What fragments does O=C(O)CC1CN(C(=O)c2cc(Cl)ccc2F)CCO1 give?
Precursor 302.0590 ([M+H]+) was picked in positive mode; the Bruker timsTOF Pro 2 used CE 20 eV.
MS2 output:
+++ (above 30% of base peak): 242.0387 / 156.9862
++ (5-30%): 302.0587 / 284.0493 / 128.0717 / 110.0608
CCS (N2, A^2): 161.2
